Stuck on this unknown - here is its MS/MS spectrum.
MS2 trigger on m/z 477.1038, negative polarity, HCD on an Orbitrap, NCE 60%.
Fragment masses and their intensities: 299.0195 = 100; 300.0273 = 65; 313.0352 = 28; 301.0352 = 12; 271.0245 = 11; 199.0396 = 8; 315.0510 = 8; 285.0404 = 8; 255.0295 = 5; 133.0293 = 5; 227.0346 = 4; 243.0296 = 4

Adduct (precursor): [M-H]-
Give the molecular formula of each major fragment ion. 313.0352 C16H9O7-; 301.0352 C15H9O7-; 300.0273 C15H8O7-; 299.0195 C15H7O7-; 271.0245 C14H7O6-
Q: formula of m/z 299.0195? C15H7O7-
Q: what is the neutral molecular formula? C22H22O12
Which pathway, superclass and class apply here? Shikimates and Phenylpropanoids / Flavonoids / Flavones
2D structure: COc1c(OC2OC(CO)C(O)C(O)C2O)cc2oc(-c3ccc(O)c(O)c3)cc(=O)c2c1O
Name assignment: Nepitrin
